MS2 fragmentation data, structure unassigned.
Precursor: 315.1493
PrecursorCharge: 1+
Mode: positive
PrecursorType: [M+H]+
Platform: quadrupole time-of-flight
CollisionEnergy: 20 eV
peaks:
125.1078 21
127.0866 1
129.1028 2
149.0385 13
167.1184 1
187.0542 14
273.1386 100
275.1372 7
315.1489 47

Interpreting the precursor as [M+H]+ gives M = 315.1493 - 1.0073, i.e. 314.1420 Da.
Elemental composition C13H22N4O3S (+2.4 ppm, RDBE 5), picked from 39 formulas within 10 ppm.
Interpretation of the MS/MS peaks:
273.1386 C11H21N4O2S+, loss of ketene (C2H2O)
187.0542 C7H11N2O2S+, loss of C6H12N2O
125.1078 C7H13N2+, loss of C6H10N2O3S
Cleaved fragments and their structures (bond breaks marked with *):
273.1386 *N1CCN(S(=O)(=O)c2cn[nH]c2C(C)(C)C)CC1
187.0542 *S(=O)(=O)c1cn[nH]c1C(C)(C)C
125.1078 *c1cn[nH]c1C(C)(C)C
All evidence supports C13H22N4O3S with the connectivity CC(=O)N1CCN(S(=O)(=O)c2cn[nH]c2C(C)(C)C)CC1.
